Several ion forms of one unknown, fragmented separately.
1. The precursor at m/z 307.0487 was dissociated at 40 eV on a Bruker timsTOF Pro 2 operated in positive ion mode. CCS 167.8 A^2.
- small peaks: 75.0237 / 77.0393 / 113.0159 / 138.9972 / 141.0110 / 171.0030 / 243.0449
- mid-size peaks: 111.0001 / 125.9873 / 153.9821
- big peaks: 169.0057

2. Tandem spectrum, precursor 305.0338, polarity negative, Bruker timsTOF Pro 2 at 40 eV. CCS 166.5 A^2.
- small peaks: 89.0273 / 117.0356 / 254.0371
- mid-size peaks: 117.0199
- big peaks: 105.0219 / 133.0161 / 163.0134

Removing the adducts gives 306.0414 from 307.0487 as [M+H]+; 306.0411 from 305.0338 as [M-H]-.
Write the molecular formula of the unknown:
C14H11ClN2O4
Formula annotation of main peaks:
from the [M-H]- precursor, 163.0134 C7H3N2O3-; 117.0356 C8H5O-; 89.0273 C6H3N-
What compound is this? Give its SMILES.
COc1cccc(Cl)c1C(=O)Nc1ccc([N+](=O)[O-])cc1
